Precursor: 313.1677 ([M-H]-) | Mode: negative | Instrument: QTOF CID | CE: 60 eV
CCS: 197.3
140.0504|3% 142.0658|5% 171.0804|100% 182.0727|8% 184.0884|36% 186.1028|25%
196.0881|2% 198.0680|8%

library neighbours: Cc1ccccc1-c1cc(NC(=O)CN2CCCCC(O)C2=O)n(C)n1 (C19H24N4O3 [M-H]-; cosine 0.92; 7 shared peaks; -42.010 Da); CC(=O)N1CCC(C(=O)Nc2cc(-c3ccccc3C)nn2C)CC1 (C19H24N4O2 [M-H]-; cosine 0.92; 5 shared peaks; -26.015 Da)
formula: C17H22N4O2
smiles: CC(=O)NC(C)(C)C(=O)Nc1cc(-c2ccccc2C)nn1C
